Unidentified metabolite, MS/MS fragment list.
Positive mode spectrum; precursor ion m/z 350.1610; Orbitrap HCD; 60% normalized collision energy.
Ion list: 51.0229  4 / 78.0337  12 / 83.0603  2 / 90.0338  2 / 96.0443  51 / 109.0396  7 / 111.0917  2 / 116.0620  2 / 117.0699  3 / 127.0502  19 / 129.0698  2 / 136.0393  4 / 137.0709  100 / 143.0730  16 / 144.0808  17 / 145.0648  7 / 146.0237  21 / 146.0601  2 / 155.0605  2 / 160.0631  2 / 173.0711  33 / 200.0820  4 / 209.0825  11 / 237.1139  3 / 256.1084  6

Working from [M+H]+: M = 350.1610 - 1.0073 = 349.1537 Da.
26 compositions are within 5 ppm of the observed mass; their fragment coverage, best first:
C19H19N5O2 -0.4 ppm, 100%
C16H20FN5O3 -3.7 ppm, 96%
C10H21FN9O2P -0.8 ppm, 94%
C11H21ClFN9O -1.3 ppm, 80%
The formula C19H19N5O2 best accounts for the observed fragments, at -0.4 ppm and RDBE 13.
Breaking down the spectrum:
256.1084 C14H14N3O2+, loss of C5H6N2
209.0825 C12H9N4+, loss of C7H11NO2
200.0820 C11H10N3O+, loss of C8H10N2O
146.0237 C8H4NO2+, loss of C11H16N4
137.0709 C7H9N2O+, loss of C12H11N3O
109.0396 C5H5N2O+, loss of C14H15N3O
78.0337 C5H4N+, loss of C14H16N4O2
Likely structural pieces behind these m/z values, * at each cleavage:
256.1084 *C(=O)c1cccc(NC(=O)c2cc(C)nn2CC)c1
200.0820 *c1cccc(NC(=O)c2cc(C)nn2*)c1
146.0237 *C(=O)Nc1cccc(C(*)=O)c1
137.0709 *C(=O)c1cc(C)nn1CC
So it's CCn1nc(C)cc1C(=O)Nc1cccc(C(=O)Nc2ccccn2)c1, which fits C19H19N5O2.
